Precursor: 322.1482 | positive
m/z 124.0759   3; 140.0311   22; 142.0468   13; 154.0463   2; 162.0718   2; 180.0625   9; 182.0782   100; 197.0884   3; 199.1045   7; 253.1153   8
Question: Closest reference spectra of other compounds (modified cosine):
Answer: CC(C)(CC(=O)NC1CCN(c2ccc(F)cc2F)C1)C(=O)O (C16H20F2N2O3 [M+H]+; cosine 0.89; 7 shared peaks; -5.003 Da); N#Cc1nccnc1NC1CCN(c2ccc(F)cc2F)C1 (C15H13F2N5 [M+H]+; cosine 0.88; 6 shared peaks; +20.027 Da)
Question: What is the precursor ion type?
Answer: [M+H]+
Question: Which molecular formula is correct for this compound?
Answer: C15H17F2N5O
Question: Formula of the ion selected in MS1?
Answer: C15H18F2N5O+
Question: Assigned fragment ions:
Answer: 182.0782 C10H10F2N+, 142.0468 C7H6F2N+, 140.0311 C7H4F2N+
Question: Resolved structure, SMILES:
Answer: O=C(CCn1cncn1)NC1CCN(c2ccc(F)cc2F)C1
Question: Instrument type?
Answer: Bruker timsTOF Pro 2
Question: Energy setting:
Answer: 40 eV
Question: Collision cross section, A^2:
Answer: 171.0
